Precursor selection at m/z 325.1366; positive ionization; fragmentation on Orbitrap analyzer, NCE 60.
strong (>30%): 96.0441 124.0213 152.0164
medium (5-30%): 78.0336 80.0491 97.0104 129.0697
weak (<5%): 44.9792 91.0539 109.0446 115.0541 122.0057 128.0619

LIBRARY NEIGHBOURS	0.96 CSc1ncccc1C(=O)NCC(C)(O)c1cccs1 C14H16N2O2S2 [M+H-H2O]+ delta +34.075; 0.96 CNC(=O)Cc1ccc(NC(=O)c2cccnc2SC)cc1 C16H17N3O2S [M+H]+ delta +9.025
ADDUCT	[M+H]+
FORMULA	C19H20N2OS
GROUPS	amide, thioether, benzene ring, pyridine
SMILES	S(C)c1ncccc1C(=O)N1CC2(CC(c3ccccc3)C2)C1
